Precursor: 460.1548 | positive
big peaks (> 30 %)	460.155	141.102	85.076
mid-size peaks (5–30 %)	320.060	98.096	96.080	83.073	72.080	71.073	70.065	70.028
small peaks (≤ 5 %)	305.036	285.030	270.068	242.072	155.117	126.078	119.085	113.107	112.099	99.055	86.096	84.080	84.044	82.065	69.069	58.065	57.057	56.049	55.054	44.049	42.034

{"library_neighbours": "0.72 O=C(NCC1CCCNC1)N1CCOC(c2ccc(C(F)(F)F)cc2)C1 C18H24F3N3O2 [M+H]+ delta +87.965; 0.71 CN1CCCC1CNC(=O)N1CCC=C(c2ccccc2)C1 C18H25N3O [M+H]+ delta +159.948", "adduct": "[M+H]+", "neutral_mass": "459.1473", "formula": "C22H23ClFN5O3", "precursor_ion": "C22H24ClFN5O3+", "smiles": "c1(OC)cc2ncnc(Nc3cccc(Cl)c3F)c2cc1OC(=O)N1CCN(C)CC1C", "instrument": "Orbitrap ID-X", "collision_energy": "NCE 15/20/60 merged"}
